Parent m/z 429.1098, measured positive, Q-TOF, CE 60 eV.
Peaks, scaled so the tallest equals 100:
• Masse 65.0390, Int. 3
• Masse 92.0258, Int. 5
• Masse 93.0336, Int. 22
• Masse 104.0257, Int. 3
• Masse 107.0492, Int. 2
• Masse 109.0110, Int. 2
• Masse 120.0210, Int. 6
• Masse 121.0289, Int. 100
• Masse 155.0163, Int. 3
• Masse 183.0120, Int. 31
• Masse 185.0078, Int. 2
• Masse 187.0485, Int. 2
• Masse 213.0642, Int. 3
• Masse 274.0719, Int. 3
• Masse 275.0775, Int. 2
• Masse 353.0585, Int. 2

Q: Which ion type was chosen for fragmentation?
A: [M+H]+
Q: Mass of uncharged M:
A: 428.1018
Q: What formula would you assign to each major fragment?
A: 213.0642 C10H8F3N2+, 155.0163 C7H7O2S+
Q: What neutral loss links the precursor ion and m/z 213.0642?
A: C9H12O4S
Q: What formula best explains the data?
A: C19H19F3N2O4S
Q: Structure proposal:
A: CS(=O)(=O)c1ccc(C(=O)Nc2cc(C(F)(F)F)ccc2N2CCOCC2)cc1
